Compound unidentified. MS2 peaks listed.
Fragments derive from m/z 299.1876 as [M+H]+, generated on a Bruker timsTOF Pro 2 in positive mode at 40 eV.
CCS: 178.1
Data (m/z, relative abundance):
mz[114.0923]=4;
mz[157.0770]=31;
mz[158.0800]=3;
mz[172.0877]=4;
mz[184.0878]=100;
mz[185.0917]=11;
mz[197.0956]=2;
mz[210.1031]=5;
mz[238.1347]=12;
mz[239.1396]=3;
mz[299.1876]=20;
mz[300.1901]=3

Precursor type [M+H]+; M(neutral) = 299.1876 - 1.0073 = 298.1803 Da.
Neutral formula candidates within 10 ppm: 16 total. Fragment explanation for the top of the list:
C15H27N2O2P -2.3 ppm, 88%
C16H27ClN2O -2.9 ppm, 88%
C17H22N4O +3.2 ppm, 90%
C9H26N6O3S +5.4 ppm, 90%
Tied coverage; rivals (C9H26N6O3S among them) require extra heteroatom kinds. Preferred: C17H22N4O, +3.2 ppm, RDBE 9.
With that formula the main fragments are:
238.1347 C15H16N3+, loss of C2H7NO
210.1031 C13H12N3+, loss of C4H11NO
184.0878 C11H10N3+, loss of C6H13NO
172.0877 C10H10N3+, loss of C7H13NO
157.0770 C10H9N2+, loss of C7H14N2O
114.0923 C6H12NO+, loss of C11H11N3
These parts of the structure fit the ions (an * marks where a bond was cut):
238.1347 *C1CCN(c2cc(-c3ccccc3)ncn2)CC1
172.0877 *N(*)c1cc(-c2ccccc2)ncn1
157.0770 *c1cc(-c2ccccc2)ncn1
The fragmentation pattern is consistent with OCCNC1CCN(c2cc(-c3ccccc3)ncn2)CC1, formula C17H22N4O.
